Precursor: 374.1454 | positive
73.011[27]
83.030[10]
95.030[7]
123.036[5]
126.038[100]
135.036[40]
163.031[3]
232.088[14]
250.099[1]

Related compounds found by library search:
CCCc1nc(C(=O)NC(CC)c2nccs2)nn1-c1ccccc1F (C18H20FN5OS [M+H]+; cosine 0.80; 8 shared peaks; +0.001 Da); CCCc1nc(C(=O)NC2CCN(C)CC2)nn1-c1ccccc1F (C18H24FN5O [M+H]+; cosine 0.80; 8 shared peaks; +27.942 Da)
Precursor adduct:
[M+H]+
Monoisotopic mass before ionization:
373.1373
Which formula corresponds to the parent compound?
C18H20FN5OS
What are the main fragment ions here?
232.088 C12H11FN3O+, 126.038 C6H8NS+, 95.030 C6H4F+
Identify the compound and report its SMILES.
C(CC)c1nc(C(=O)NCCc2ncc(C)s2)nn1-c1ccccc1F
Instrument:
Bruker timsTOF Pro 2
Collision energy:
60 eV
Collision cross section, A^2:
196.1
